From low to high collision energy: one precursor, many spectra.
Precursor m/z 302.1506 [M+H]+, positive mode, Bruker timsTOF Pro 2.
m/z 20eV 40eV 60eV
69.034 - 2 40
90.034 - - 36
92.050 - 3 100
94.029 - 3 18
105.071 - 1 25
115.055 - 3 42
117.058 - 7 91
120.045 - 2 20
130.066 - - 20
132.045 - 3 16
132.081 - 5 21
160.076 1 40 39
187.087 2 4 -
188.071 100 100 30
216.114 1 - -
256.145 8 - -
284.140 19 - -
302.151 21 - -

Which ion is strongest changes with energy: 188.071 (C11H10NO2+) at the low end, 92.050 (C6H6N+) at the high end.
1. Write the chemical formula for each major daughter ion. 284.140 C16H18N3O2+; 188.071 C11H10NO2+; 160.076 C10H10NO+; 132.081 C9H10N+; 132.045 C8H6NO+; 130.066 C9H8N+; 120.045 C7H6NO+; 117.058 C8H7N+
2. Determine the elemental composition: C16H19N3O3
3. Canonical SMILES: C(=O)(Nc1cccc(C(=O)NC2CCCNC2=O)c1)C1CC1
